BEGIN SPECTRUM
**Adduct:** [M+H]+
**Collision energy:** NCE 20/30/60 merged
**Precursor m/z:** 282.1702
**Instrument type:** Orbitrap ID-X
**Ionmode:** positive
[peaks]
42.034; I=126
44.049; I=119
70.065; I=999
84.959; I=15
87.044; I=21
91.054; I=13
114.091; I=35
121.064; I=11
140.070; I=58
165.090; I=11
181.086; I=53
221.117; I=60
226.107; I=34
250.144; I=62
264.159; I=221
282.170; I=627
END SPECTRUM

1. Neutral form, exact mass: 281.1627
2. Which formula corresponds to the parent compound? C15H23NO4
3. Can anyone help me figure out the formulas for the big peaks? 264.159 C15H22NO3+, 70.065 C4H8N+, 42.034 C2H4N+
4. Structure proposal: COc1cc(OC)c(C2CCN(C)CC2O)c(OC)c1
